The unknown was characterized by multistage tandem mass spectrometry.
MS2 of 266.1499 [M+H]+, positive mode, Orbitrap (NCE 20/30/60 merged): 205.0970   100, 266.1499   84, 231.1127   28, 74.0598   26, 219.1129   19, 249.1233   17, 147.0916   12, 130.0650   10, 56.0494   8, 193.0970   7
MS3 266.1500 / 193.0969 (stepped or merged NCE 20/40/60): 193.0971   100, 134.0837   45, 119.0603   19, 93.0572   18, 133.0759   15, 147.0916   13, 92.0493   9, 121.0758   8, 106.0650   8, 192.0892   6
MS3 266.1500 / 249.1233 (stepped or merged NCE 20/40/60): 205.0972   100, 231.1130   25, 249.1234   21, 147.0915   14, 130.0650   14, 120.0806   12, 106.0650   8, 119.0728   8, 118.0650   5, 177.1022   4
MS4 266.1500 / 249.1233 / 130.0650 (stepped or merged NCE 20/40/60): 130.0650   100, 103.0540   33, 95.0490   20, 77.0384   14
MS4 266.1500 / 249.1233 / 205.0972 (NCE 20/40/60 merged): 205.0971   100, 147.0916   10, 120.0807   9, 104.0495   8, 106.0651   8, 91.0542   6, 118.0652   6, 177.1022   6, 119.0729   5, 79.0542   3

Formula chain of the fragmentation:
C13H20N3O3+, minus C3H7NO gives C10H13N2O2+
C13H20N3O3+, minus H3N gives C13H17N2O3+, minus C4H9NO3 gives C9H8N+
C13H20N3O3+, minus H3N gives C13H17N2O3+, minus C2H4O gives C11H13N2O2+
Formula: C13H19N3O3
Smiles: NCC(O)CNc1ccc(N2CCOCC2=O)cc1
